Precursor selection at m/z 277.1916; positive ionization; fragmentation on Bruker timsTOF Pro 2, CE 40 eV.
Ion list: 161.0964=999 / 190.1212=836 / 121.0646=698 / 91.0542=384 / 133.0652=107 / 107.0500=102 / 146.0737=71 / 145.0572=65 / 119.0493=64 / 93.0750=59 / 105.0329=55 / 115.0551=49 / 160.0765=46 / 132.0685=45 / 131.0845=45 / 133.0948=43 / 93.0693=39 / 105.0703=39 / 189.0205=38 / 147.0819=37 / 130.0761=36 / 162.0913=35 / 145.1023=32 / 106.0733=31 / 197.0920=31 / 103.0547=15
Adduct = [M+H]+
Neutral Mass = 276.1838
Formula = C16H24N2O2
Rdbe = 6
Groups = amide, methoxy, tertiary amine, benzene ring, pyrrolidine
Smiles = CCNC(=O)CCN1CCC(c2ccccc2OC)C1
